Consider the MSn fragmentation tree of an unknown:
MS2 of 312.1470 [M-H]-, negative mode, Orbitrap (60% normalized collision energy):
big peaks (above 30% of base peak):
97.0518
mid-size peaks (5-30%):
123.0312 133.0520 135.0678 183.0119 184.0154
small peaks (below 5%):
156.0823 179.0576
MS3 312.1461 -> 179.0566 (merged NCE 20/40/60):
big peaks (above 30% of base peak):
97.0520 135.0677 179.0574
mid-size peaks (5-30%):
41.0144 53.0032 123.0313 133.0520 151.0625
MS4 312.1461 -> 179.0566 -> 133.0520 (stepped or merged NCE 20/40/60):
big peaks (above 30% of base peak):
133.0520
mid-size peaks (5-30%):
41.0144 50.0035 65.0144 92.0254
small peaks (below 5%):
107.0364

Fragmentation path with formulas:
C16H18N5O2- -(C9H11N)-> C7H7N4O2- -(CH2O2)-> C6H5N4-
Formula	C16H19N5O2
Smiles	CCc1ccccc1N1CC(C(=O)Nc2n[nH]c(C)n2)CC1=O
